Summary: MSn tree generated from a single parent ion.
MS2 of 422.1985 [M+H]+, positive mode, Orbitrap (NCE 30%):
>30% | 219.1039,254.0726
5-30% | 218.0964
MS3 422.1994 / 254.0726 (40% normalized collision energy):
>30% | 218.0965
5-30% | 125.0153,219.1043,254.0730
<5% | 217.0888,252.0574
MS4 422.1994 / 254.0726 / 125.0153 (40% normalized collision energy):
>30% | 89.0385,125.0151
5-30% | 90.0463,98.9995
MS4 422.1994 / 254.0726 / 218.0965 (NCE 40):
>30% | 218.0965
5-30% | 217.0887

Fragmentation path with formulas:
C25H29ClN3O+, minus C9H16N2O gives C16H13ClN+, minus C9H7N gives C7H6Cl+
C25H29ClN3O+, minus C9H16N2O gives C16H13ClN+, minus ClH gives C16H12N+
- Top-ranked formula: C25H28ClN3O
- Any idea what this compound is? 1-({1-[(3-CHLOROPHENYL)METHYL]-1H-INDOL-2-YL}METHYL)-N-CYCLOPROPYLPIPERIDINE-4-CARBOXAMIDE
- Molecular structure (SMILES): O=C(NC1CC1)C1CCN(Cc2cc3ccccc3n2Cc2cccc(Cl)c2)CC1
